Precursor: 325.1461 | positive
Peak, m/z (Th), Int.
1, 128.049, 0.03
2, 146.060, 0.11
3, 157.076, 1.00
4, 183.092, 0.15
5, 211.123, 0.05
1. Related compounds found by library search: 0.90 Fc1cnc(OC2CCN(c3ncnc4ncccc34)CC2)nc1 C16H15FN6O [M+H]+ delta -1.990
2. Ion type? [M+H]+
3. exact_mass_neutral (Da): 324.1386
4. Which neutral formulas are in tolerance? C12H25ClN4O2S (+0.5 ppm), C18H17FN4O (+0.6 ppm), C18H25FS2 (+2.0 ppm), C7H20ClF3N8O (-3.8 ppm), C13H17F5N4 (+4.6 ppm); 20 CHNOPSFCl formulas within 5 ppm
5. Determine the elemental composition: C18H17FN4O
6. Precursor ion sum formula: C18H18FN4O+
7. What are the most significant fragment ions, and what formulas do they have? 211.123 C14H15N2+; 183.092 C12H11N2+; 157.076 C10H9N2+; 146.060 C9H8NO+; 128.049 C9H6N+
8. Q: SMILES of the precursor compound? Fc1cnc(OC2CCN(c3ccc4ccccc4n3)CC2)nc1
9. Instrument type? Orbitrap ID-X
10. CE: 60% (normalized)
